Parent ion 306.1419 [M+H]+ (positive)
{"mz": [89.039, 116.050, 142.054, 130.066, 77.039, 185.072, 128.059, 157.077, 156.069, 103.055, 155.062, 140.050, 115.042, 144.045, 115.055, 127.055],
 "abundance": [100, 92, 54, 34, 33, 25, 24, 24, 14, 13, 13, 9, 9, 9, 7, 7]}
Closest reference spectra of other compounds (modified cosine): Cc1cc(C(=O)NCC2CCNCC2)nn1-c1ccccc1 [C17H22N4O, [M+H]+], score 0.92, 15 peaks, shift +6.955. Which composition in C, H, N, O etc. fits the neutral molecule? C16H17F2N3O. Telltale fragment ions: 77.039 = phenyl. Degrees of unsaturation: 9. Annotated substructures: amide; benzene ring; pyrazole. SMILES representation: Cc1cc(C(=O)N(CC(F)F)C2CC2)nn1-c1ccccc1. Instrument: Bruker timsTOF Pro 2. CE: 60 eV. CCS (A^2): 166.0.
